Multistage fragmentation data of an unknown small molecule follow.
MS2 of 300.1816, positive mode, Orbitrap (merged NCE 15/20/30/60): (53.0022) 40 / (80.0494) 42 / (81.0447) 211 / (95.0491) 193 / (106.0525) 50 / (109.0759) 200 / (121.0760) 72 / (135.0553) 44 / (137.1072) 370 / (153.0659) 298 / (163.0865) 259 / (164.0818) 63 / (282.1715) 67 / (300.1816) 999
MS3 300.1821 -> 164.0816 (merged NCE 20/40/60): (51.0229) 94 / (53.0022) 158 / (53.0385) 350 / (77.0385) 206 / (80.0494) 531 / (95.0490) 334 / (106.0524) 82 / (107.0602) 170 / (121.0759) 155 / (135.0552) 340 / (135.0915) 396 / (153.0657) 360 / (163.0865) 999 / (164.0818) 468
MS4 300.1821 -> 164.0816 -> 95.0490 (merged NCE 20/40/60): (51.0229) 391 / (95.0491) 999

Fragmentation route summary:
C16H22N5O+ -(C8H12N2)-> C8H10N3O+
adduct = [M+H]+
formula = C16H21N5O
smiles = CCCc1nccnc1NC(=O)c1cc(C2CC2)nn1CC
